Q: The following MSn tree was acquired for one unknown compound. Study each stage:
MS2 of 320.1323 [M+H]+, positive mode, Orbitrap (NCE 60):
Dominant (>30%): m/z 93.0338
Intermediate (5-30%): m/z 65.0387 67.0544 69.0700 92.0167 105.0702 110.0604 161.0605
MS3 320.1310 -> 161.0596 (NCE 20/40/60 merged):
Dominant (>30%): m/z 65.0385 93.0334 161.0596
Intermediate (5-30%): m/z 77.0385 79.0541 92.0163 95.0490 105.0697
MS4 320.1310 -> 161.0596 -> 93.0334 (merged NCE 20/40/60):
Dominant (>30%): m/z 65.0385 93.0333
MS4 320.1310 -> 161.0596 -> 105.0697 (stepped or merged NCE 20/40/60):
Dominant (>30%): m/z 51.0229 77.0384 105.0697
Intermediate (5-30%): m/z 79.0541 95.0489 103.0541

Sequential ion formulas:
C17H22NO3S+ -(C7H13NOS)-> C10H9O2+ -(C2O2)-> C8H9+
Molecular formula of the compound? C17H21NO3S. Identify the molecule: N-((1-(5-(1-hydroxyethyl)thiophen-2-yl)cyclopentyl)methyl)furan-2-carboxamide. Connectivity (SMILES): CC(O)c1ccc(C2(CNC(=O)c3ccco3)CCCC2)s1.
